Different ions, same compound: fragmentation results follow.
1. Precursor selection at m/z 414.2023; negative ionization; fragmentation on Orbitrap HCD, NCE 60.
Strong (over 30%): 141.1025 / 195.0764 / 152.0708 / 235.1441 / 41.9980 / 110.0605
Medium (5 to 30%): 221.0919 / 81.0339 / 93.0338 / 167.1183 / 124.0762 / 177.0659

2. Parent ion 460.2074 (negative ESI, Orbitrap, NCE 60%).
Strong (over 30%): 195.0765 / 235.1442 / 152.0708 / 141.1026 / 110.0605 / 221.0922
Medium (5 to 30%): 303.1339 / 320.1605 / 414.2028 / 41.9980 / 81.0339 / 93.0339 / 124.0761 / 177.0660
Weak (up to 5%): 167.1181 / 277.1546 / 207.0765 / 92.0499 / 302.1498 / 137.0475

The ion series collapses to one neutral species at 415.2096 from 414.2023 as [M-H]-, 415.2092 from 460.2074 as [M+HCOO]-.
1. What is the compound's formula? C22H29N3O5
2. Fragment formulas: from the [M-H]- precursor, 235.1441 C13H19N2O2-, 195.0764 C9H11N2O3-, 152.0708 C8H10NO2-, 141.1025 C7H13N2O-, 41.9980 CNO-
3. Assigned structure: COC(=O)c1c(C)[nH]c(C(=O)N2CCC(CC(=O)NCc3ccc(C)o3)CC2)c1C
